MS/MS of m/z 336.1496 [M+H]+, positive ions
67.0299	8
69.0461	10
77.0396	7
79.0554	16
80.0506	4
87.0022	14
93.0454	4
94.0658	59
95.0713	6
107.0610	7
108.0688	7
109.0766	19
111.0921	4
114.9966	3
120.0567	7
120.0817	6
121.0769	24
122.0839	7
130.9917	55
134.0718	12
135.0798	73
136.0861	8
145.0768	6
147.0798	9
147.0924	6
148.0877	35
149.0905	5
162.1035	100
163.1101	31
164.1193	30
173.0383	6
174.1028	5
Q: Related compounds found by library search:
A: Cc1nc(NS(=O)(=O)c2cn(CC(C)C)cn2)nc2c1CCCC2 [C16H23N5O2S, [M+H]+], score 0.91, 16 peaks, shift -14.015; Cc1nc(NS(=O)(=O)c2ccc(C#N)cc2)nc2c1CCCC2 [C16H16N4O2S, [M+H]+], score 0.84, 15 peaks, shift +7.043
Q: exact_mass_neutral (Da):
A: 335.1416
Q: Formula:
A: C15H21N5O2S
Q: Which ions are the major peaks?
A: 164.1193 C9H14N3+; 162.1035 C9H12N3+; 148.0877 C8H10N3+; 130.9917 C3H3N2O2S+; 94.0658 C6H8N+
Q: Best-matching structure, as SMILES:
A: Cc1nc(NS(=O)(=O)c2cn(C(C)C)cn2)nc2c1CCCC2
Q: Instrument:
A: Bruker timsTOF Pro 2
Q: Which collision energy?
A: 60 eV
Q: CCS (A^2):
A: 180.2
